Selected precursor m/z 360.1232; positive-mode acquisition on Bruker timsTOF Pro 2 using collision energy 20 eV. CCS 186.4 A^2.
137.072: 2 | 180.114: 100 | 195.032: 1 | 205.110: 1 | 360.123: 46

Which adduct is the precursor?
[M+H]+
What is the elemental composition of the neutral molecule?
C17H18ClN5O2
Report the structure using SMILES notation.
Cc1nc(C2CCN(Cc3noc(-c4cccc(Cl)c4)n3)CC2)no1
Identify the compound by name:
1-{[5-(3-chlorophenyl)-1,2,4-oxadiazol-3-yl]methyl}-4-(5-methyl-1,2,4-oxadiazol-3-yl)piperidine
